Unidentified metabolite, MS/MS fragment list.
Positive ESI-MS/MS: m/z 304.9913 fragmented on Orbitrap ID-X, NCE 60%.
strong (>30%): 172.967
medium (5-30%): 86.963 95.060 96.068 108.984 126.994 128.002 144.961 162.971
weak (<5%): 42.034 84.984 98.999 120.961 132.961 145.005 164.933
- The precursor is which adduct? [M+H]+
- Assign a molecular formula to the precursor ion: C11H11Cl2N2O2S+
- Molecular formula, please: C11H10Cl2N2O2S
- Functional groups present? benzene ring, pyrazole, aryl chloride
- 2D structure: Cc1cc(C)n(S(=O)(=O)c2cc(Cl)ccc2Cl)n1
